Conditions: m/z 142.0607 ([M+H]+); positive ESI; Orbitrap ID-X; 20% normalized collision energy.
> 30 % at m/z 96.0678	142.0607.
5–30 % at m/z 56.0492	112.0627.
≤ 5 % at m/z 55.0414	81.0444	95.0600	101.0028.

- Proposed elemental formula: C5H7N3O2
- Ontology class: Organoheterocyclic compounds > Azoles > Imidazoles
- Record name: dimetridazole
- What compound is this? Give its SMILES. Cc1ncc([N+](=O)[O-])n1C
